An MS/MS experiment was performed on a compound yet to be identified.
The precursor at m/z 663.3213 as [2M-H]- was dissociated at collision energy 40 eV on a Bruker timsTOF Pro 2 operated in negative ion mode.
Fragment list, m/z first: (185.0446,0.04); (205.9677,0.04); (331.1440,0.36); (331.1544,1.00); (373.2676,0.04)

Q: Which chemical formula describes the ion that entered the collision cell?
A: C40H39N8O2-
Q: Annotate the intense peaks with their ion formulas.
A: 331.1544 C20H19N4O-
Q: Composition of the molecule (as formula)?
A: C20H20N4O
Q: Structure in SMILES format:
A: CC(C(=O)Nc1cccc(-c2nc(C3CC3)n[nH]2)c1)c1ccccc1
Q: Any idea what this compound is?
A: (2R)-N-[3-(3-cyclopropyl-1H-1,2,4-triazol-5-yl)phenyl]-2-phenylpropanamide
